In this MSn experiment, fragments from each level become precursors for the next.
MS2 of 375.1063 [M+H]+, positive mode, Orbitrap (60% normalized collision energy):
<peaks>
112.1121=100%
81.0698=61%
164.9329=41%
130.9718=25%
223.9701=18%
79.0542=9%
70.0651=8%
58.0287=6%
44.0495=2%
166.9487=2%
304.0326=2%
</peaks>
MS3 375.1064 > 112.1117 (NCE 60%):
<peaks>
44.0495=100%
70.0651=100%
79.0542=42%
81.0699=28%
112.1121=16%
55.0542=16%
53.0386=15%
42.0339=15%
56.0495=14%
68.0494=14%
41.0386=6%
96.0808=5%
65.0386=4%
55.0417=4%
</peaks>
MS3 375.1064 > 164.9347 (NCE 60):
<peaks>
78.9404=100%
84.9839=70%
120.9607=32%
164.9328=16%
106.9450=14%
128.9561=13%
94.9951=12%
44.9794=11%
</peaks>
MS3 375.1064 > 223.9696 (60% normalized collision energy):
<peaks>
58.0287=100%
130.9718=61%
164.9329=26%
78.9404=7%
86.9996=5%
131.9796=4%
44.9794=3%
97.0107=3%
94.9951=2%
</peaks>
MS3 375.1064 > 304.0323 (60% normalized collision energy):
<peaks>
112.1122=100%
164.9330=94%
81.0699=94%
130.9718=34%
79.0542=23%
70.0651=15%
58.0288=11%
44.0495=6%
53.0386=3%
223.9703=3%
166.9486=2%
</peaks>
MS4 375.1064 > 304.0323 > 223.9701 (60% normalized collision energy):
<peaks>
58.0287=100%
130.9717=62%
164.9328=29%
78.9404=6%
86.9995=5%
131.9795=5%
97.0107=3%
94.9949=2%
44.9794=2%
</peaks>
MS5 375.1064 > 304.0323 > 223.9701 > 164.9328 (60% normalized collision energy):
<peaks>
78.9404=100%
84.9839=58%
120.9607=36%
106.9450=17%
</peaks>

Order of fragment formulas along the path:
C17H25Cl2N2OS+ -(C10H11Cl2NOS)-> C7H14N+
C17H25Cl2N2OS+ -(C10H17N)-> C7H8Cl2NOS+
C17H25Cl2N2OS+ -(C4H9N)-> C13H16Cl2NOS+ -(C6H8)-> C7H8Cl2NOS+ -(C2H5NO)-> C5H3Cl2S+
Formula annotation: C17H24Cl2N2OS
What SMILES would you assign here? c1c(Cl)sc(Cl)c1CC(=O)N(C)C1CCCCC1N1CCCC1
